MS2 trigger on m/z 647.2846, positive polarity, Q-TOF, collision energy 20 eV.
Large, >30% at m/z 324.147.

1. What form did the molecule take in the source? [2M+H]+
2. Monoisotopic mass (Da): 323.1382
3. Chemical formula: C17H17N5O2
4. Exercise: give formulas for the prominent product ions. 324.147 C17H18N5O2+
